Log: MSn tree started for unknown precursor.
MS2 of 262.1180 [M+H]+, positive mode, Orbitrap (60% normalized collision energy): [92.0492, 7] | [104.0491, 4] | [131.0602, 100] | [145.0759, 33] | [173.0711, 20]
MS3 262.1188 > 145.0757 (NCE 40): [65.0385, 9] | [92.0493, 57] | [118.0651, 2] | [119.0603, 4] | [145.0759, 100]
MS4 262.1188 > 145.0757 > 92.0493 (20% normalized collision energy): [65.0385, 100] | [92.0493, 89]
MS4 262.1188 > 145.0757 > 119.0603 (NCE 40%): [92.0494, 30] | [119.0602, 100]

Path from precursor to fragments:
C13H16N3O3+ -(C4H7NO3)-> C9H9N2+ -(C3H3N)-> C6H6N+
C13H16N3O3+ -(C4H7NO3)-> C9H9N2+ -(C2H2)-> C7H7N2+
{"formula": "C13H15N3O3", "smiles": "c12ccccc1[nH]c(CCC(=O)NC(C)C(=O)O)n2"}
